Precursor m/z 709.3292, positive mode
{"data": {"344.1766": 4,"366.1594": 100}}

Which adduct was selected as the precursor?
[2M+Na]+
Identify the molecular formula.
C19H22FN3O2
Instrument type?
Bruker timsTOF Pro 2
Which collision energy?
20 eV
Collision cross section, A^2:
260.1
